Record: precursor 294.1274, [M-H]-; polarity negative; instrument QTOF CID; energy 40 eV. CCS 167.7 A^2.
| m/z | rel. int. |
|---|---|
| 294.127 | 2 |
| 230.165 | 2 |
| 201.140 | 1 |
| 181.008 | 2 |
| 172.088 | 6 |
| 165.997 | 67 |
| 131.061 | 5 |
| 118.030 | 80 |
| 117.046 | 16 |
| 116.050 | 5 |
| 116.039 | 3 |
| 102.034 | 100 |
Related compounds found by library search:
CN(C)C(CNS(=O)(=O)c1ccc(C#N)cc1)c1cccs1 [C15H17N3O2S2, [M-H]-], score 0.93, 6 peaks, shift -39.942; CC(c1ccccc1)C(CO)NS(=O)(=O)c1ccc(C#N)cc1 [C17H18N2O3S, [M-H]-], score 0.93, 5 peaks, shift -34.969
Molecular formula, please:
C14H21N3O2S
Name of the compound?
N-(1-amino-2,4-dimethylpentan-2-yl)-4-cyanobenzene-1-sulfonamide
Structure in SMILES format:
CC(C)CC(C)(CN)NS(=O)(=O)c1ccc(C#N)cc1
